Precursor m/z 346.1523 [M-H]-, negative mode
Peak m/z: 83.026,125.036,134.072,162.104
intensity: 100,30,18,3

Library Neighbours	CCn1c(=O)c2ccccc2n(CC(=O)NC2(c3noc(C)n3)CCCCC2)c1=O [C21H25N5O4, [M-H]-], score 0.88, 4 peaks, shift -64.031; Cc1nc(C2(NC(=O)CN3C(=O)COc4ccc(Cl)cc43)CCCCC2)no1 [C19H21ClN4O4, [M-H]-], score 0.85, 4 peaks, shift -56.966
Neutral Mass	347.1594
Candidate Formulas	C16H21N5O4 (+0.6 ppm), C12H25F3N3O3P (+2.9 ppm), C15H26ClN3O4 (-4.6 ppm), C19H23ClFN3 (+9.0 ppm); 47 CHNOPSFCl formulas within 10 ppm
Formula	C16H21N5O4
Smiles	Cc1nc(C2(NC(=O)Cn3ccc(=O)n(C)c3=O)CCCCC2)no1
Instrument	Bruker timsTOF Pro 2
Collision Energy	60 eV
Ccs	183.7
